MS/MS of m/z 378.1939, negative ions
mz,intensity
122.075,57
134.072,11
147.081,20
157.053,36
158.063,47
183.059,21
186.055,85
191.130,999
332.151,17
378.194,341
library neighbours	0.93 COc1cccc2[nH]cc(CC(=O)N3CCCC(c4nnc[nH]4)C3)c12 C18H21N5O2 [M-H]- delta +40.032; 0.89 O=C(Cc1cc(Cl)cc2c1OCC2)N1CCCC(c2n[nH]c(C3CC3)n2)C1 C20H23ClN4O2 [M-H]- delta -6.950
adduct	[M-H]-
formula	C21H25N5O2
precursor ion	C21H24N5O2-
fragments	191.130 C10H15N4-, 186.055 C11H8NO2-, 158.063 C10H8NO-, 157.053 C8H5N4-
smiles	COc1ccc2[nH]cc(CC(=O)N3CCCC(c4n[nH]c(C5CC5)n4)C3)c2c1
name	1-[3-(5-cyclopropyl-1H-1,2,4-triazol-3-yl)piperidin-1-yl]-2-(5-methoxy-1H-indol-3-yl)ethan-1-one
instrument	Bruker timsTOF Pro 2
collision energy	stepped 20/40/60 eV
ccs	212.8
